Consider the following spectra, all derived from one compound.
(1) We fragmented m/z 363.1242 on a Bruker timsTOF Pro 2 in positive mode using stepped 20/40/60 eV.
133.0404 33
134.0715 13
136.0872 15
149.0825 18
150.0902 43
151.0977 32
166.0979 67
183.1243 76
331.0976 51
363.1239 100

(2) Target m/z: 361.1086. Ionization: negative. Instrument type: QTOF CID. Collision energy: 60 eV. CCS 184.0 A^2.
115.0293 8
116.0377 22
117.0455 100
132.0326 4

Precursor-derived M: 362.1169 from 363.1242 as [M+H]+; 362.1159 from 361.1086 as [M-H]-.
- From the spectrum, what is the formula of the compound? C15H18N6O3S
- Peak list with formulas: from the [M-H]- precursor, 117.0455 C7H5N2-; 116.0377 C7H4N2-; 115.0293 C7H3N2-
- Molecular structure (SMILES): COCc1nc2n(n1)CCCC2NS(=O)(=O)c1c[nH]c2ncccc12
